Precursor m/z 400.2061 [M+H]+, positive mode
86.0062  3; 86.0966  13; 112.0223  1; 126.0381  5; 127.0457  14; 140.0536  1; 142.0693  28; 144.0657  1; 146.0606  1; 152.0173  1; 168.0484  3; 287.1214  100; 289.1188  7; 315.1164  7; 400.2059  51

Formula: C22H29N3O2S
Fragments: 287.1214 C16H19N2OS+; 142.0693 C7H12NS+; 127.0457 C6H9NS+
Smiles: CC(C)(C)c1ncsc1C(=O)NC(Cc1ccccc1)C(=O)N1CCCCC1
Instrument: Bruker timsTOF Pro 2
Collision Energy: 20/40/60 eV combined
Ccs: 200.7
